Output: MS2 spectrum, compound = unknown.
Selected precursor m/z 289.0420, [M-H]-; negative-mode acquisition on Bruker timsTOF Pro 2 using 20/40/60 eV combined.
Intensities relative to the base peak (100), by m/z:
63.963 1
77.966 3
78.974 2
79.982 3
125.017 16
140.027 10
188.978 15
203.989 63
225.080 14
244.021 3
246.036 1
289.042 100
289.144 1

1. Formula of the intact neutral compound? C11H15ClN2O3S
2. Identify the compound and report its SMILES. Cc1cc(Cl)ccc1S(=O)(=O)NC(C)(C)C(N)=O
